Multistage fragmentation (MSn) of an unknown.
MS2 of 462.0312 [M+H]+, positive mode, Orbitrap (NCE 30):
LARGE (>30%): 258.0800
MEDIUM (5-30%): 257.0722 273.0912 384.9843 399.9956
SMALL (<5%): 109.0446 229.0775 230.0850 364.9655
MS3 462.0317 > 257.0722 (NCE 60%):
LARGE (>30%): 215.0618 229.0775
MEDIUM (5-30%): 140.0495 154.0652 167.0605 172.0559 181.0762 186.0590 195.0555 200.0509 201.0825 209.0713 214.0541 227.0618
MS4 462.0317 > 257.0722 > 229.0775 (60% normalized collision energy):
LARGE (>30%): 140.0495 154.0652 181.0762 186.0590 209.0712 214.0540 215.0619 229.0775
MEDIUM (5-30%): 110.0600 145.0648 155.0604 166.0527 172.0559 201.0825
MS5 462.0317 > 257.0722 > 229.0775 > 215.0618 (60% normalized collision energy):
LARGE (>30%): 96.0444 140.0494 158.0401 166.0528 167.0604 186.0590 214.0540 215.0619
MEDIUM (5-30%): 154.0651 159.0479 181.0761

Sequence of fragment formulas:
C16H18FIN3O4+ -(C2H8INO2)-> C14H10FN2O2+ -(CO)-> C13H10FN2O+ -(CH2)-> C12H8FN2O+
Give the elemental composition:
C16H17FIN3O4
Identify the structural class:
Organoheterocyclic compounds > Pyridines and derivatives > Pyridinecarboxylic acids and derivatives
Resolved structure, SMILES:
Cc1cc(C(=O)NOCCO)c(Nc2ccc(I)cc2F)n(C)c1=O
